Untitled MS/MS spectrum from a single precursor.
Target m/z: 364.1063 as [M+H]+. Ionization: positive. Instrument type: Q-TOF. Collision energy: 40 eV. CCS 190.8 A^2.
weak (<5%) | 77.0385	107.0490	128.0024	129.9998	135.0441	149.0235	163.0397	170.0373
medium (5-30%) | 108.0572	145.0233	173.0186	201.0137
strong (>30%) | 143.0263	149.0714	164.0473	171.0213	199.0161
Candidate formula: C17H18ClN3O4. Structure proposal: COc1ccc(C(NC(=O)c2cc(C3CC3)n(C)n2)C(=O)O)cc1Cl.
